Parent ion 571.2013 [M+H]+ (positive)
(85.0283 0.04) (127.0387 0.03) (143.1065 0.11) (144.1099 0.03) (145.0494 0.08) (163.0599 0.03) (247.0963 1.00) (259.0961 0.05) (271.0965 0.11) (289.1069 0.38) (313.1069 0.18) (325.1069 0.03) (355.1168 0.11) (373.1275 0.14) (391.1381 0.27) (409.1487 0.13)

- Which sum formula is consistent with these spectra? C26H34O14
- Determine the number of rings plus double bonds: 10
- Compound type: Organic oxygen compounds > Organooxygen compounds
- Natural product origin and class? Polyketides > Naphthalenes
- Substructure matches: ketone, phenol, alcohol, methoxy, glycoside, benzene ring
- Translate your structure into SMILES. COc1cc(OC2OC(COC3OC(CO)C(O)C(O)C3O)C(O)C(O)C2O)c2c(O)c(C(C)=O)c(C)cc2c1
- Proper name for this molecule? Torachrysone gentiobioside
- Best-known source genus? Senna
- Instrument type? Orbitrap ID-X
- Energy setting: 15% (normalized)
